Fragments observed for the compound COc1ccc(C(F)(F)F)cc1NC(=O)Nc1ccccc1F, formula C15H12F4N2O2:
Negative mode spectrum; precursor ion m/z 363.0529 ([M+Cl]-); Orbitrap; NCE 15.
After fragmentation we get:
110.0406	10	C6H5FN-
175.0244	2
190.0475	53
327.0751	100	C15H11F4N2O2-
363.0519	2
